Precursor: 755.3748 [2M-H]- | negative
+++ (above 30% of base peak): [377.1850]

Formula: C19H22N8O
MS2 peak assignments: 377.1850 C19H21N8O-
How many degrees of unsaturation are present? 13
Instrument: Bruker timsTOF Pro 2
Collision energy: 20 eV
Collision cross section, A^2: 276.8
